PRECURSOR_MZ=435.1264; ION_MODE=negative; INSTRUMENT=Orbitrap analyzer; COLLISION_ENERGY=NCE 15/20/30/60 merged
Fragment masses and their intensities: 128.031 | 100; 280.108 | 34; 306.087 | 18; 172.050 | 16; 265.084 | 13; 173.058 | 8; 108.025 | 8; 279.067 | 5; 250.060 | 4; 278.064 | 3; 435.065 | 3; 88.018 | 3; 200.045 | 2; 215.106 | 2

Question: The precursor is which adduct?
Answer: [M-H]-
Question: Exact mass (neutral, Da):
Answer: 436.1347
Question: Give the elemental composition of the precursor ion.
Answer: C23H17F2N4O3-
Question: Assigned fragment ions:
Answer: 306.087 C17H12N3O3-, 280.108 C16H14N3O2-, 128.031 C6H4F2N-
Question: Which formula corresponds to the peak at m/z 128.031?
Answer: C6H4F2N-
Question: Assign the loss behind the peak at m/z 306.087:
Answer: C6H5F2N
Question: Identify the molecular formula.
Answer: C23H18F2N4O3
Question: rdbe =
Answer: 16
Question: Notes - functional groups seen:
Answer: methoxy, urea, benzene ring, pyrimidine, aryl fluoride
Question: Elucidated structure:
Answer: COc1ccc(-n2c(C)nc3ccc(NC(=O)Nc4cc(F)ccc4F)cc3c2=O)cc1
